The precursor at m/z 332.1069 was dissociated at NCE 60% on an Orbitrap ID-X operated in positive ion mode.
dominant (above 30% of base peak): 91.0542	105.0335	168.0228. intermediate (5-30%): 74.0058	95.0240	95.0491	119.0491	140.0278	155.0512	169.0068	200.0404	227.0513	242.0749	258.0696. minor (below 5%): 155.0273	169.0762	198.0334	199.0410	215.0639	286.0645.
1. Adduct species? [M+H]+
2. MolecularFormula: C16H17N3O3S
3. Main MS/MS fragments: 242.0749 C13H12N3S+; 168.0228 C6H6N3OS+; 119.0491 C8H7O+; 105.0335 C7H5O+; 91.0542 C7H7+
4. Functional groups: ester, ketone, thioether, benzene ring, pyrimidine
5. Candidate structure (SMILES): CCOC(=O)c1cnc(SC)nc1NCC(=O)c1ccccc1
